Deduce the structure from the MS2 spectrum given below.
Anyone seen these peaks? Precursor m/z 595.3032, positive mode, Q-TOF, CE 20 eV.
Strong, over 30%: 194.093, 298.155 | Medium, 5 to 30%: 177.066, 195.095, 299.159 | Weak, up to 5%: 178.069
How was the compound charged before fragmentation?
[2M+H]+
Neutral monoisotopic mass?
297.1477
Deduce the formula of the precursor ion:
C34H39N6O4+
Major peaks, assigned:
298.155 C17H20N3O2+, 194.093 C9H12N3O2+, 177.066 C9H9N2O2+
Annotation, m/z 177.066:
C9H9N2O2+
Formula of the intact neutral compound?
C17H19N3O2
Total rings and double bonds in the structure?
10
Notes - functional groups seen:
amide; urea; benzene ring
Can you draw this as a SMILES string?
CC(NC(=O)NCc1cccc(C(N)=O)c1)c1ccccc1
